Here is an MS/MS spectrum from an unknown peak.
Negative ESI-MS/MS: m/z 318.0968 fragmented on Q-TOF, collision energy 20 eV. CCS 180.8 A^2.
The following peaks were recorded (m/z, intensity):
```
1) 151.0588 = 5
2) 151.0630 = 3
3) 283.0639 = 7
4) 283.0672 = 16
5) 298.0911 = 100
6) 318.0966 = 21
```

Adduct [M-H]- -> M = 318.0968 + 1.0073 = 319.1041 Da
formula_candidates=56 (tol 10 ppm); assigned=C17H18FNO2S; error=-0.5 ppm; rdbe=9
Fragment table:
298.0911 C17H16NO2S-, loss of hydrogen fluoride (FH)
283.0672 C16H13NO2S-, loss of CH4F
151.0588 C9H11S-, loss of C8H6FNO2
This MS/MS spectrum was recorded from c1ccc(F)c(NC(=O)c2cc3c(s2)CCC(C)C3)c1OC, which has the formula C17H18FNO2S.
